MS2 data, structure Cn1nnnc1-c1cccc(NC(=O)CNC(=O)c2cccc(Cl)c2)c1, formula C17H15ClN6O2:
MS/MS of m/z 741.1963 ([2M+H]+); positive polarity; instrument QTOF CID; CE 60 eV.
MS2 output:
90.034  5 <C6H4N+>
119.063  3
133.076  44 <C8H9N2+>
138.995  100 <C7H4ClO+>
148.088  4
168.020  20
171.023  6
176.095  100
177.089  3
196.016  26 <C9H7ClNO2+>
Ion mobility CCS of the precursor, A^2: 258.8
